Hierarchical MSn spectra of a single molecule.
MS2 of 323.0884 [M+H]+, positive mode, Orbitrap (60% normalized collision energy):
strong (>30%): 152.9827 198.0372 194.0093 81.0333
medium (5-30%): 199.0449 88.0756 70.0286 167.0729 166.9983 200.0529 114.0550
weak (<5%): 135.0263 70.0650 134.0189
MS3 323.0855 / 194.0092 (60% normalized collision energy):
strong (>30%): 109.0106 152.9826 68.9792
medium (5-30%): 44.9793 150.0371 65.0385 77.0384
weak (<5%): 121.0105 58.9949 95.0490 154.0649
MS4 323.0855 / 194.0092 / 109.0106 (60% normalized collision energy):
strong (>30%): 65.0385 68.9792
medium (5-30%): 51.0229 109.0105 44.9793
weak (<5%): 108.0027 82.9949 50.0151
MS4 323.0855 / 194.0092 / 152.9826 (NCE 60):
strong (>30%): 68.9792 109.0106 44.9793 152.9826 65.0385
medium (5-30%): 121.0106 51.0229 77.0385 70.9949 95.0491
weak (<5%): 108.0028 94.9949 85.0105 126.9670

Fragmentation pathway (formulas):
C15H19N2O2S2+, minus C6H11NO2 gives C9H8NS2+, minus C3H3NS gives C6H5S+
C15H19N2O2S2+, minus C6H11NO2 gives C9H8NS2+, minus C2H3N gives C7H5S2+
formula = C15H18N2O2S2
smiles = C1COCCN1C(=O)CCc1sc(C)nc1-c1cccs1
